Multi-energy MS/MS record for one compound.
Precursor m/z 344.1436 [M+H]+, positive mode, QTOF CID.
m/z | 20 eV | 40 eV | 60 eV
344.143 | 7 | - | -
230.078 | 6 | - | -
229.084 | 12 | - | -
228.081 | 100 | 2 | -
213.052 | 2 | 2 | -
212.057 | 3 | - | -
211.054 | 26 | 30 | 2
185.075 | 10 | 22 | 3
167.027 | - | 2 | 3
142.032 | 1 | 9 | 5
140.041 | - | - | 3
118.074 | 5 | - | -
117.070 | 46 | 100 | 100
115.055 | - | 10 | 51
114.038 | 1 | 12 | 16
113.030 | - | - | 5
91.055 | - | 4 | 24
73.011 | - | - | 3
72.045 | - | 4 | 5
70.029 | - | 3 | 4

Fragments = 185.075 C8H13N2OS+; 117.070 C9H9+; 115.055 C9H7+; 114.038 C5H8NS+; 91.055 C7H7+
Formula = C18H21N3O2S
Smiles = Cc1csc(C2CN(C(=O)NC3CCc4ccccc43)CCO2)n1
Name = N-(2,3-dihydro-1H-inden-1-yl)-2-(4-methyl-1,3-thiazol-2-yl)morpholine-4-carboxamide
